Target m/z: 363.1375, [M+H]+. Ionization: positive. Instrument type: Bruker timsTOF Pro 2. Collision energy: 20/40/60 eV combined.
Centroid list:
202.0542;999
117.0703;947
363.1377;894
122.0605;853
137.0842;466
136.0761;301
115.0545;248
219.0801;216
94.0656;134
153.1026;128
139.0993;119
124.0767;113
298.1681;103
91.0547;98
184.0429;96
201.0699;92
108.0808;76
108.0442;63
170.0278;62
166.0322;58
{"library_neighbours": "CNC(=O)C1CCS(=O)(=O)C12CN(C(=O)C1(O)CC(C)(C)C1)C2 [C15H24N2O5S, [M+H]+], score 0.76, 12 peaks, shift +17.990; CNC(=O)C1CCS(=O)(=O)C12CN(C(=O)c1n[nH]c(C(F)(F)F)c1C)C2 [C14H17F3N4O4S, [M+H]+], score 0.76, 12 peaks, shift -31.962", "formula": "C18H22N2O4S", "groups": "amide; sulfone; benzene ring", "name": "2-(2,3-dihydro-1H-indene-2-carbonyl)-N-methyl-5,5-dioxo-5lambda6-thia-2-azaspiro[3.4]octane-8-carboxamide", "smiles": "CNC(=O)C1CCS(=O)(=O)C12CN(C(=O)C1Cc3ccccc3C1)C2"}
